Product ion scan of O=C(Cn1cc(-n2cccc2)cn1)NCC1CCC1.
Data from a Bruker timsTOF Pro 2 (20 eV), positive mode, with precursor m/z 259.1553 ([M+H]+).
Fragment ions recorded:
picco 69.0697 int. 0.043
picco 119.0609 int. 0.024
picco 126.0910 int. 0.025
picco 133.0632 int. 0.021
picco 134.0714 int. 0.066
picco 146.0718 int. 0.802
picco 173.0824 int. 0.363
picco 191.0933 int. 0.509
picco 259.1561 int. 1.000
CCS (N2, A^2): 168.4
